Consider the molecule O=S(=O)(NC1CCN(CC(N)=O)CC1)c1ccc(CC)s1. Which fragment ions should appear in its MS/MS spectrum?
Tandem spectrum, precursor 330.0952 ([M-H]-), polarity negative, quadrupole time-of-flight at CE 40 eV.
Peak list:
peaks <- data.frame(mz = c(330.0948, 287.0883, 273.0734, 216.0152, 189.9999, 174.9899, 156.1140, 125.0307, 111.0277, 77.9658, 63.9630),
  RelativeIntensity = c(87, 36, 100, 43, 999, 126, 379, 29, 556, 220, 53),
  ion = c("C13H20N3O3S2-", "C12H19N2O2S2-", "C11H17N2O2S2-", "C8H10NO2S2-", "C6H8NO2S2-", "C6H7O2S2-", "C7H14N3O-", NA, "C6H7S-", "NO2S-", "O2S-"))
Ion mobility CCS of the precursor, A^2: 179.5
